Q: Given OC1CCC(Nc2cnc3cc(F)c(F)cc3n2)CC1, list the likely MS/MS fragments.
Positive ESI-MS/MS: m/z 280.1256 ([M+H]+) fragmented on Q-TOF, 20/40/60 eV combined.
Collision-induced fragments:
• (77.0393) 0.032
• (79.0548) 0.144
• (81.0706) 0.285 <C6H9+>
• (88.0187) 0.053
• (138.0152) 0.098
• (155.0420) 0.042
• (165.0263) 0.601 <C8H3F2N2+>
• (166.0232) 0.143
• (182.0528) 1.000 <C8H6F2N3+>
• (262.1161) 0.030 <C14H14F2N3+>
• (280.1260) 0.823 <C14H16F2N3O+>
Ion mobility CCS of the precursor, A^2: 166.2
